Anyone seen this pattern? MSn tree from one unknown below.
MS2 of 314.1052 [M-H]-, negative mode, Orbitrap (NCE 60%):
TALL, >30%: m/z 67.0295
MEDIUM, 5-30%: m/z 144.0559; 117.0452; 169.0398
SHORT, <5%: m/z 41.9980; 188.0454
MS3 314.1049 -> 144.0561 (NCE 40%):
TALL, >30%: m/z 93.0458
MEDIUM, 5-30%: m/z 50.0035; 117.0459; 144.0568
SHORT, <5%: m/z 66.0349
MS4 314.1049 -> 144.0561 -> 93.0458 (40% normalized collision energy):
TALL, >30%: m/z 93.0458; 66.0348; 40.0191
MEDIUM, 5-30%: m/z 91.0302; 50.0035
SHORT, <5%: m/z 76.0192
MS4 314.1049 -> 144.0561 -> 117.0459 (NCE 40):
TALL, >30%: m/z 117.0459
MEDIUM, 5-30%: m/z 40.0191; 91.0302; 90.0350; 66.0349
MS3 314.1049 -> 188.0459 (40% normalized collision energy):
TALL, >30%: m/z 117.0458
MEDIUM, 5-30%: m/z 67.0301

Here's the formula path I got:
C18H12N5O- -(C10H6N2O)-> C8H6N3- -(C3HN)-> C5H5N2-
C18H12N5O- -(C10H6N2O)-> C8H6N3- -(CHN)-> C7H5N2-
Chemical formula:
C18H13N5O
Write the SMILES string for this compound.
c1cnn(-c2ccc(C(=O)Nc3cccc4ncccc34)cn2)c1
